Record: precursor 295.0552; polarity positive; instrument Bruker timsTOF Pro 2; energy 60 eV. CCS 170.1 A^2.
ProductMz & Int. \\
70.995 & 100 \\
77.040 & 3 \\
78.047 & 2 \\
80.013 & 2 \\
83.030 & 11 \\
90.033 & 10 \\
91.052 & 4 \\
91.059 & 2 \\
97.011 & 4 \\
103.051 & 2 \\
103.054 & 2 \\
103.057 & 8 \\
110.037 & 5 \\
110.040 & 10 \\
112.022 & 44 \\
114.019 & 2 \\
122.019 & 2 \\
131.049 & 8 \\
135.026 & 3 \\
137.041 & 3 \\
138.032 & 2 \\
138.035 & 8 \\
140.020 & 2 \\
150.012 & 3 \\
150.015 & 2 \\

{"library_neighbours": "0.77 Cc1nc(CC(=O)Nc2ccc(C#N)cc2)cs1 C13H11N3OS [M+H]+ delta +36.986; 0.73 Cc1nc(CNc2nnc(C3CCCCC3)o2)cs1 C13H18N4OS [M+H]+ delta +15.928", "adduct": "[M+H]+", "formula": "C13H11FN2O3S", "fragments": "138.035 C7H5FNO+; 112.022 C5H6NS+; 110.040 C6H5FN+; 97.011 C5H5S+; 90.033 C6H4N+", "smiles": "Cc1nc(CC(=O)Nc2ccc(C(=O)O)c(F)c2)cs1"}
